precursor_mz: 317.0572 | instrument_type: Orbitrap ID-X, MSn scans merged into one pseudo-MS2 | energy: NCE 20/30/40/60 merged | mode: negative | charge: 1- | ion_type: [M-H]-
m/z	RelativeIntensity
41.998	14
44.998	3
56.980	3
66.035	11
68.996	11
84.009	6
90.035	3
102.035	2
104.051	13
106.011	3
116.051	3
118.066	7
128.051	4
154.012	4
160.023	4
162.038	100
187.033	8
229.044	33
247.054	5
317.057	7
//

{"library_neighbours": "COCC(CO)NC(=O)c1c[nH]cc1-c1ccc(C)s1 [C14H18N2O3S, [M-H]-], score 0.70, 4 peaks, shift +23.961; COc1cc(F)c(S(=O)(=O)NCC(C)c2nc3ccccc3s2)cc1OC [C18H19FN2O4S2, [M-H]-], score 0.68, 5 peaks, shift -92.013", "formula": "C13H13F3N2O2S", "precursor_ion": "C13H12F3N2O2S-", "fragments": "247.054 C12H11N2O2S-, 229.044 C12H9N2OS-, 187.033 C10H7N2S-, 162.038 C9H8NS-, 84.009 C3H2NO2-, 68.996 CF3-, 66.035 C4H4N-, 41.998 CNO-", "groups": "amide; alcohol; thiophene; trifluoromethyl", "smiles": "c1(-c2ccc(C)s2)c[nH]cc1C(=O)NCC(O)C(F)(F)F"}
